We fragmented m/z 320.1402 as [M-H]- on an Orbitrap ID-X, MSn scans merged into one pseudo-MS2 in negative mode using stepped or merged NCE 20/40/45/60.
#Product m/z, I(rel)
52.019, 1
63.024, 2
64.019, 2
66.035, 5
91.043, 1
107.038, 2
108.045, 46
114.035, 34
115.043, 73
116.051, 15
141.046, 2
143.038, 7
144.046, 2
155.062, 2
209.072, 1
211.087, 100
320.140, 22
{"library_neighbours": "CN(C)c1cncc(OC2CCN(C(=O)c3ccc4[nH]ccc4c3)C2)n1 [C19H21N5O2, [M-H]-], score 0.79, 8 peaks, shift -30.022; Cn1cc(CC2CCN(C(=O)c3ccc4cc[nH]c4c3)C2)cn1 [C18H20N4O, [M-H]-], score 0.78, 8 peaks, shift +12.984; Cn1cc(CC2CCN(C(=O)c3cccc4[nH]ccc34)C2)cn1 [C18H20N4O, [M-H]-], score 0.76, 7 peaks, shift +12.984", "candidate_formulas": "C19H19N3O2 (-0.8 ppm), C14H22F3N3S (-3.7 ppm), C13H25Cl2N5 (-3.8 ppm); 17 CHNOPSFCl formulas within 5 ppm", "formula": "C19H19N3O2", "precursor_ion": "C19H18N3O2-", "fragments": "211.087 C13H11N2O-; 115.043 C8H5N-; 108.045 C6H6NO-", "smiles": "Cc1ccc(OC2CCN(C(=O)c3ccc4cc[nH]c4c3)C2)nc1"}
